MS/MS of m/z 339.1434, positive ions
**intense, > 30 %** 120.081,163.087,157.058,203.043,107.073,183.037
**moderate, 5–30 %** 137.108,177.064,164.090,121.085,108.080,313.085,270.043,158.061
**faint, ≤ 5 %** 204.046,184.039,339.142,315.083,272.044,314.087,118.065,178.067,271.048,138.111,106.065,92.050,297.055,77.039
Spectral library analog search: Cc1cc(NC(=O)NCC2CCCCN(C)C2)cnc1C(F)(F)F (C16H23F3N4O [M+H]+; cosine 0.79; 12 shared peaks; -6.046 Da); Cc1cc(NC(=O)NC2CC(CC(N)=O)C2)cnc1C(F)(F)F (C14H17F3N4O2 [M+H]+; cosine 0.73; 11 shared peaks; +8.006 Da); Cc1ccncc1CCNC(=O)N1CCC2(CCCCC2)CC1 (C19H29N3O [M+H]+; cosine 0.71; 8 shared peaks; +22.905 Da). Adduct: [M+H]+. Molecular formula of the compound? C16H17F3N4O. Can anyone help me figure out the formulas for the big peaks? 163.087 C9H11N2O+; 157.058 C7H7F2N2+; 120.081 C8H10N+. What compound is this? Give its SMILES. Cc1cc(NC(=O)NCCc2cccnc2C)cnc1C(F)(F)F. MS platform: Bruker timsTOF Pro 2. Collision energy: 40 eV. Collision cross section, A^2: 179.3.
